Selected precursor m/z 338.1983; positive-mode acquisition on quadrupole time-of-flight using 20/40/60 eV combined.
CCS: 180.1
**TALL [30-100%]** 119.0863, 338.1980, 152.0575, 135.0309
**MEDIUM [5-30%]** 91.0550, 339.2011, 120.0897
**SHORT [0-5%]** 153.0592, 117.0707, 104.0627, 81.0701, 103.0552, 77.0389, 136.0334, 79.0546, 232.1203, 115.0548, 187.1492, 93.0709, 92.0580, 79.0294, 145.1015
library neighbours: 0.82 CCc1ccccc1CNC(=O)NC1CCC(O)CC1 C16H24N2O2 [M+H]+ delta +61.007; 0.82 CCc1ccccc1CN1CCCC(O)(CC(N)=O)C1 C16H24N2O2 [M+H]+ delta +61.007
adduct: [M+H]+
formula: C19H23N5O
fragments: 152.0575 C5H6N5O+; 135.0309 C5H3N4O+; 119.0863 C9H11+; 117.0707 C9H9+; 91.0550 C7H7+
smiles: c1(NCC2(c3ccc(C)cc3C)CCCC2)nc2[nH]ncc2c(=O)[nH]1
